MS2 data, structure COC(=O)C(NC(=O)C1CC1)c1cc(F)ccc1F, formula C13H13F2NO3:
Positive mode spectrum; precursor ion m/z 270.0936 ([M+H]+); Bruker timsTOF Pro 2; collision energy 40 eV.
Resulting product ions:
          mass/charge    relative abundance                 label
              69.0334                    60                C4H5O+
             109.0443                     6                C7H6F+
             115.0358                     3               C6H5F2+
             127.0358                    10               C7H5F2+
             129.0518                     2               C7H7F2+
             142.0467                    96              C7H6F2N+
             157.0463                   100              C8H7F2O+
Ion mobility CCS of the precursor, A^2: 154.9
